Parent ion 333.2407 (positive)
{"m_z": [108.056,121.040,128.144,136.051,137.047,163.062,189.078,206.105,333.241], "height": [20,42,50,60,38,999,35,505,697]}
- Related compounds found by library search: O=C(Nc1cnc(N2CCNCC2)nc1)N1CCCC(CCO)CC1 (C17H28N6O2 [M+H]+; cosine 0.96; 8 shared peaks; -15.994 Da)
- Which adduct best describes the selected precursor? [M+H]+
- Candidate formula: C17H28N6O
- How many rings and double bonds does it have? 7
- What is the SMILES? CC1(C)C(CNC(=O)Nc2cnc(N3CCNCC3)nc2)C1(C)C
- Common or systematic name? 1-[2-(piperazin-1-yl)pyrimidin-5-yl]-3-[(2,2,3,3-tetramethylcyclopropyl)methyl]urea
- Instrument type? Bruker timsTOF Pro 2
- Collision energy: stepped 20/40/60 eV
- CCS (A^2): 192.2
